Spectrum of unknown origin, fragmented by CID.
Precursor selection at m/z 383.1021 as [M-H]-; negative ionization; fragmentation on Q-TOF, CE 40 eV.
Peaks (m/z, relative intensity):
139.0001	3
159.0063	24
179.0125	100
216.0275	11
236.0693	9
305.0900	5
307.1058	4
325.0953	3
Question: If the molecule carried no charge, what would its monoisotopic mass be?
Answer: 384.1097
Question: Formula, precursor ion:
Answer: C18H15F4N2O3-
Question: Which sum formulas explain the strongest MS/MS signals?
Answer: 307.1058 C16H14F3N2O-, 305.0900 C16H12F3N2O-, 216.0275 C9H5F3NO2-, 179.0125 C7H3F4O-, 159.0063 C7H2F3O-
Question: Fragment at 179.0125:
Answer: C7H3F4O-
Question: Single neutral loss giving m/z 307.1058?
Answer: C2HFO2
Question: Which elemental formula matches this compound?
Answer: C18H16F4N2O3
Question: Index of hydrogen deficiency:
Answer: 10
Question: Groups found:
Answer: amide; benzene ring; trifluoromethyl; aryl fluoride
Question: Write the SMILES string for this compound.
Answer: CCNC(=O)c1cccc(NC(=O)COc2ccc(C(F)(F)F)cc2F)c1
